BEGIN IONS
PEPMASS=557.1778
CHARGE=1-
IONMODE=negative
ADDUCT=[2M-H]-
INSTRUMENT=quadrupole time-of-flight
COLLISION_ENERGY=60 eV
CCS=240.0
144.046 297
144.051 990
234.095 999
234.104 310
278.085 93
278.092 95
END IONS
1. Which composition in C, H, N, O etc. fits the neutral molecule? C14H17NO3S
2. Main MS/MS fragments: 278.085 C14H16NO3S-; 234.095 C13H16NOS-; 144.051 C6H10NOS-; 144.046 C9H6NO-
3. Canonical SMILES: O=C(O)c1ccc(CNC(=O)C2CCSCC2)cc1
